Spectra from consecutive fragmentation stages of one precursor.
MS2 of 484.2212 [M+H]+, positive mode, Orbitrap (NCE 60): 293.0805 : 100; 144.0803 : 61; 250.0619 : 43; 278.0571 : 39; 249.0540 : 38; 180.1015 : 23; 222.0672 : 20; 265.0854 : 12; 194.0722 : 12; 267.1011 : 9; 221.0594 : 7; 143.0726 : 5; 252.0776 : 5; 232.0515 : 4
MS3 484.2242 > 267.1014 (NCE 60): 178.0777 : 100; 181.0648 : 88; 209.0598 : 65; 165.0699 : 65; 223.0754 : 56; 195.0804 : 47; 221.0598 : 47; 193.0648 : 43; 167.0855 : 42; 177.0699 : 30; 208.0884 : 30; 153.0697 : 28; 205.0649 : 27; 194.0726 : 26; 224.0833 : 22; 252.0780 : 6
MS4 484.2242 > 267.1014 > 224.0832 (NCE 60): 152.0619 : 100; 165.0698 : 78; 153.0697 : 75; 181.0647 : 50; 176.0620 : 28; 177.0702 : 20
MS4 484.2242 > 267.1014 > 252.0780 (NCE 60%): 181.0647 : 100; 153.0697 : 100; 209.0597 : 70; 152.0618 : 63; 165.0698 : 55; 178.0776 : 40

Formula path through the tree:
C29H30N3O4+ -(C12H15N3O)-> C17H15O3+ -(C2H3O)-> C15H12O2+
C29H30N3O4+ -(C12H15N3O)-> C17H15O3+ -(CH3)-> C16H12O3+
Question: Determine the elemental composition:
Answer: C29H29N3O4
Question: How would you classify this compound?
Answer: Isoquinolines and derivatives / Isoquinolones and derivatives
Question: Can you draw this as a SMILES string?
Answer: c12ccccc1C(C(=O)NCCc1c[nH]c3ccccc13)C(c1ccc(OC)c(OC)c1)N(C)C2=O
